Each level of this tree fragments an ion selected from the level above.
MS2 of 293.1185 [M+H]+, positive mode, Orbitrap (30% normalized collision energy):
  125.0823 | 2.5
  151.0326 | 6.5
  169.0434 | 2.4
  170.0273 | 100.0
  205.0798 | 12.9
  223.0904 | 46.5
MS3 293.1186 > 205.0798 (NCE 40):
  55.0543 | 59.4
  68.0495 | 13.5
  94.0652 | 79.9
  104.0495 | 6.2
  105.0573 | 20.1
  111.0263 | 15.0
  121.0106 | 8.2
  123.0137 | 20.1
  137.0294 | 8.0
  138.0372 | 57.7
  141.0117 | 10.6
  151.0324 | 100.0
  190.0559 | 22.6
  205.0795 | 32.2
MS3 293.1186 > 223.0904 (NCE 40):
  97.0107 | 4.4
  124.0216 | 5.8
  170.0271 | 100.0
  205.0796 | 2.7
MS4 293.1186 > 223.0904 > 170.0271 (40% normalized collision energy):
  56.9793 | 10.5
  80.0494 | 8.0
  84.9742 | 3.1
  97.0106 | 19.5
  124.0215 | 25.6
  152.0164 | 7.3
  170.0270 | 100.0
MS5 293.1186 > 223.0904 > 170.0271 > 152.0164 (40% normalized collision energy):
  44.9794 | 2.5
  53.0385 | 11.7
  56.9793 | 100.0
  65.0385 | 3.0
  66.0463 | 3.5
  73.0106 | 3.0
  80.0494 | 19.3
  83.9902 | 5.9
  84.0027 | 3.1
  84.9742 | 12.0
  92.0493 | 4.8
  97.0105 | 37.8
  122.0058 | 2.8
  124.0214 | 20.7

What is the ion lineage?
C12H17N6OS+ -(CH4N4O)-> C11H13N2S+
C12H17N6OS+ -(CH2N4)-> C11H15N2OS+
formula	C12H16N6OS
smiles	CC(C)C(NC(=O)c1csc(C2CC2)n1)c1nn[nH]n1
